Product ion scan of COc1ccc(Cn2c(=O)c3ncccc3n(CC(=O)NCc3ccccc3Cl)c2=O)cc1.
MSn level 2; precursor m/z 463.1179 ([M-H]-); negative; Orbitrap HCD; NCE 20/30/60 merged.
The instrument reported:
118.029(8.6);133.040(14.9);161.022(20.0);267.065(40.3);282.088(100.0) (C15H12N3O3-);296.104(76.9) (C16H14N3O3-);300.054(28.6);463.119(20.5) (C24H20ClN4O4-)
